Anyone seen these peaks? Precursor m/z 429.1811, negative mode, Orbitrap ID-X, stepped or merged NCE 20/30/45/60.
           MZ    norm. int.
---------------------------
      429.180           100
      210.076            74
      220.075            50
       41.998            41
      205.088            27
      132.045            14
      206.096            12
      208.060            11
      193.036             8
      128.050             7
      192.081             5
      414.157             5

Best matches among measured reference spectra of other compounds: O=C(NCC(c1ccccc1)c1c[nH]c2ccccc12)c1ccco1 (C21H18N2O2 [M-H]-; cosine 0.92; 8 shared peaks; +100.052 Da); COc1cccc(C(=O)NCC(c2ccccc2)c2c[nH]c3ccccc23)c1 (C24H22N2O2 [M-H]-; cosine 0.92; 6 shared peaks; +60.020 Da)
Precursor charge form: [M-H]-
Monoisotopic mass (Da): 430.1893
Candidate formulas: C18H36ClO7P (-0.8 ppm), C26H26N2O4 (-2.0 ppm), C17H34O10S (+2.6 ppm), C16H27ClF4N6O (+3.0 ppm), C17H33F2N2O4PS (+4.0 ppm); 74 CHNOPSFCl formulas within 5 ppm
Composition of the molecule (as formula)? C26H26N2O4
Exercise: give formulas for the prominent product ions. 210.076 C10H12NO4-, 132.045 C8H6NO-, 41.998 CNO-
Key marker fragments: 41.998 = cyanate
Identify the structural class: Organoheterocyclic compounds > Indoles and derivatives
Assigned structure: O(C)c1cc(C(=O)NCC(c2ccccc2)c2c[nH]c3ccccc23)cc(OC)c1OC
